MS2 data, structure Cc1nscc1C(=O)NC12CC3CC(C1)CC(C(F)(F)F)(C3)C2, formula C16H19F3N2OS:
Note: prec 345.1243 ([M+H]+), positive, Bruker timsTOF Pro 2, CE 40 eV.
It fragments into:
Large, above 30% of base peak: m/z 203.1046 [C11H14F3+]
Medium, 5-30%: m/z 100.0219 [C4H6NS+] / 109.0402 / 147.0422 [C7H6F3+] / 161.0576 [C8H8F3+] / 175.0736 [C9H10F3+] / 345.1250 [C16H20F3N2OS+]
Small, below 5%: m/z 107.0857 / 127.0357 [C7H5F2+] / 135.0421 / 141.0512 [C8H7F2+]
CCS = 183.6
